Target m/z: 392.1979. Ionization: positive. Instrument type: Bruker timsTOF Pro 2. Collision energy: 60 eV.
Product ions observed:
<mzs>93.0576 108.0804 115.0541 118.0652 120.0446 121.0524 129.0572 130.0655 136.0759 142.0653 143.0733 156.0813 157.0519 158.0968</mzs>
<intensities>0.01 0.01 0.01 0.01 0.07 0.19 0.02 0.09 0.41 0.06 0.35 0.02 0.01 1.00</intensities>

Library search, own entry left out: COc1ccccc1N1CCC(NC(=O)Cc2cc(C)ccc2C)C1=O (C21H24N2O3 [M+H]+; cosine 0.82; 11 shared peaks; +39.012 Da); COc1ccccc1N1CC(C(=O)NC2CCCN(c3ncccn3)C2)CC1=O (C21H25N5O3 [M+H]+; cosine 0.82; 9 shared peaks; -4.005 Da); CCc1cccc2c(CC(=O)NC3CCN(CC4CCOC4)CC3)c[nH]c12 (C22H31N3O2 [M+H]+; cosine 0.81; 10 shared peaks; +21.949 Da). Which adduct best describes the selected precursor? [M+H]+. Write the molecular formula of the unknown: C23H25N3O3. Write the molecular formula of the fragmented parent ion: C23H26N3O3+. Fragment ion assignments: 158.0968 C11H12N+, 143.0733 C10H9N+, 136.0759 C8H10NO+. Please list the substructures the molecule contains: amide, lactam, methoxy, benzene ring, indole. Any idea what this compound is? 2-(7-ethyl-1H-indol-3-yl)-N-[1-(2-methoxyphenyl)-2-oxopyrrolidin-3-yl]acetamide. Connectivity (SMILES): c1ccc2c(CC(=O)NC3CCN(c4ccccc4OC)C3=O)c[nH]c2c1CC.
